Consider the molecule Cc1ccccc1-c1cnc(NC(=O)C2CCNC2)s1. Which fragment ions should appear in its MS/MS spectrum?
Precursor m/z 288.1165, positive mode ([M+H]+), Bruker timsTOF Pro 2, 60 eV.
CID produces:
69.033:20%
70.065:36%
98.060:37%
105.070:55%
115.055:100%
116.062:66%
117.060:43%
130.066:30%
134.019:93%
147.026:22%
149.041:50%
191.064:30%
CCS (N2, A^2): 173.0
